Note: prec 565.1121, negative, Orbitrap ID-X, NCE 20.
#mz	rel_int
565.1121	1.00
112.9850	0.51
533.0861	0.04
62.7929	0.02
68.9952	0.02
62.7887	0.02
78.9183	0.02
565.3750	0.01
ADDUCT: [M-H]-
NEUTRAL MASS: 566.1213
FORMULA: C32H22O10
PRECURSOR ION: C32H21O10-
FRAGMENTS: 533.0861 C31H17O9-
NEUTRAL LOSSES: CH4O (methanol) to 533.0861
NAME: Ginkgetin
SMILES: COc1cc(O)c2c(=O)cc(-c3ccc(OC)c(-c4c(O)cc(O)c5c(=O)cc(-c6ccc(O)cc6)oc45)c3)oc2c1
REPORTED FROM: Ginkgo biloba, Taxus cuspidata, among others
